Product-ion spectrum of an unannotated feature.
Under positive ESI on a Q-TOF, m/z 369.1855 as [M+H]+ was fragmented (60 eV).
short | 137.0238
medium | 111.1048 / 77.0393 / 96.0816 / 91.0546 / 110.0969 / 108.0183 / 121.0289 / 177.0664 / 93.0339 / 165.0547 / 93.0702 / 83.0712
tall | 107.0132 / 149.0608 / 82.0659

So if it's [M+H]+, the molecule itself is 369.1855 - 1.0073 = 368.1782 Da.
Accurate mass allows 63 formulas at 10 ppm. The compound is C18H28N2O4S (+3.4 ppm, 6 rings plus double bonds).
Given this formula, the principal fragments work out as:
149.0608 C9H9O2+, loss of C9H20N2O2S
121.0289 C7H5O2+, loss of C11H24N2O2S
111.1048 C7H13N+, loss of C11H16NO4S
110.0969 C7H12N+, loss of C11H17NO4S
107.0132 C6H3O2+, loss of C12H26N2O2S
96.0816 C6H10N+, loss of C12H19NO4S
91.0546 C7H7+, loss of C11H22N2O4S
82.0659 C5H8N+, loss of C13H21NO4S
77.0393 C6H5+, loss of C12H24N2O4S; phenyl
Best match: {2-[1-(3,4-dihydro-2H-1,5-benzodioxepine-7-sulfonyl)piperidin-4-yl]ethyl}dimethylamine (C18H28N2O4S), SMILES CN(C)CCC1CCN(S(=O)(=O)c2ccc3c(c2)OCCCO3)CC1
